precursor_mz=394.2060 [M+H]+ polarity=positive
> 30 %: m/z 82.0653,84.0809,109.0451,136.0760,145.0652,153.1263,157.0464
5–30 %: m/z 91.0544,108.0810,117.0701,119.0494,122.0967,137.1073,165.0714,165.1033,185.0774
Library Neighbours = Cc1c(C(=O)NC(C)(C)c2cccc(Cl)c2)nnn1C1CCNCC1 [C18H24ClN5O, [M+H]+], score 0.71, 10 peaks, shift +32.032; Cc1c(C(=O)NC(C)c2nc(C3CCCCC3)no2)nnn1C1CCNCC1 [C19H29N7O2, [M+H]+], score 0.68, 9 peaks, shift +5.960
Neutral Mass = 393.1976
Formula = C19H25F2N5O2
Smiles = CCC(NC(=O)c1nnn(C2CCNCC2)c1C)c1ccccc1OC(F)F
Name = N-{1-[2-(difluoromethoxy)phenyl]propyl}-5-methyl-1-(piperidin-4-yl)-1H-1,2,3-triazole-4-carboxamide
Instrument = Bruker timsTOF Pro 2
Collision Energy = 40 eV
Ccs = 204.5
